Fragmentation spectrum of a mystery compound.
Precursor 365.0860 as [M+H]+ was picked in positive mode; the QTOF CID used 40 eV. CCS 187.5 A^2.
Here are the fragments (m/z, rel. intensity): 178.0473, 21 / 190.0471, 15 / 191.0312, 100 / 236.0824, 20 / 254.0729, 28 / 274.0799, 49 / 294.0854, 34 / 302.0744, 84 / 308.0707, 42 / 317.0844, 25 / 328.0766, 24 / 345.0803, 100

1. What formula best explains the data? C16H11F3N4O3
2. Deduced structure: Cn1c(=O)[nH]c(=O)c2nc(C=Cc3cccc(C(F)(F)F)c3)c(O)nc21
